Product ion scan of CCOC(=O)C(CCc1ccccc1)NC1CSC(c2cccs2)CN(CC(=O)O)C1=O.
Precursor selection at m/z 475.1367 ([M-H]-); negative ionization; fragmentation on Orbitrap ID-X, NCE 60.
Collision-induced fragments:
strong (>30%): 140.9835 152.0588
medium (5-30%): 82.9957 109.0114 112.0401 124.0224 139.9756
weak (<5%): 41.9982 56.9801 82.0294 91.0550 137.0349 138.0385 139.0512 198.0922 243.1138
